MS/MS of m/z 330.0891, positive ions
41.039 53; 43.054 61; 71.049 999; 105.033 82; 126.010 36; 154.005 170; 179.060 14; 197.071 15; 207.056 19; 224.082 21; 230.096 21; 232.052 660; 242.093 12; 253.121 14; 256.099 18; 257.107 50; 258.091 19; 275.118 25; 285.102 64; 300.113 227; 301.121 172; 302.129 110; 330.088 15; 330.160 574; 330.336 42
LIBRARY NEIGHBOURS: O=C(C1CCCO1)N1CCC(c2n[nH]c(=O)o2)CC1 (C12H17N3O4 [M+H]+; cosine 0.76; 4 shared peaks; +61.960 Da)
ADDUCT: [M+H]+
NEUTRAL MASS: 329.0819
CANDIDATE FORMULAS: C18H16ClNO3 (-0.1 ppm), C10H18Cl2FN5O2 (-1.0 ppm), C12H19F3NO2PS (-2.4 ppm), C14H17F2N3S2 (-4.2 ppm), C11H13ClFN7O2 (+4.5 ppm); 35 CHNOPSFCl formulas within 5 ppm
FORMULA: C18H16ClNO3
RDBE: 11
SMILES: c1(C(=O)c2cc(Cl)ccc2NC(=O)C2CCCO2)ccccc1
NAME: N-(2-benzoyl-4-chlorophenyl)oxolane-2-carboxamide
INSTRUMENT: Orbitrap ID-X
COLLISION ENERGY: stepped or merged NCE 20/45/60
